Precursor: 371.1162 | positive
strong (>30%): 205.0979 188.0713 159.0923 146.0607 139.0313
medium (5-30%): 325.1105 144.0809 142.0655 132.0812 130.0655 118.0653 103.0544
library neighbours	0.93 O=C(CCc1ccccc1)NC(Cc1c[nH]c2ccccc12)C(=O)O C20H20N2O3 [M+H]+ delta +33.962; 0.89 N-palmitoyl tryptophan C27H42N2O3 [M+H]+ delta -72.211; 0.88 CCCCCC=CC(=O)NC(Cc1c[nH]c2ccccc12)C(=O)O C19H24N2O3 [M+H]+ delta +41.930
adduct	[M+H]+
formula	C20H19ClN2O3
rdbe	12
smiles	O=C(CCc1ccccc1Cl)NC(Cc1c[nH]c2ccccc12)C(=O)O
instrument	Bruker timsTOF Pro 2
collision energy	stepped 20/40/60 eV
ccs	178.9
